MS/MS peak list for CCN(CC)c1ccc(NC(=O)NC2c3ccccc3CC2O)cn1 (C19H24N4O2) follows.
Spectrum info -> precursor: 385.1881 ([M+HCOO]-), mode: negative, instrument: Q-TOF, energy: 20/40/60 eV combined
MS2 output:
m/z (Th)	Intensity	label
120.0577	13	C6H6N3-
130.0421	6	C7H4N3-
130.0661	3	C9H8N-
135.0829	7	C9H11O-
146.0624	33	C9H8NO-
164.1184	21	C9H14N3-
174.0563	100	C10H8NO2-
339.1809	16	C19H23N4O2-
339.1935	3
CCS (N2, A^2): 202.9
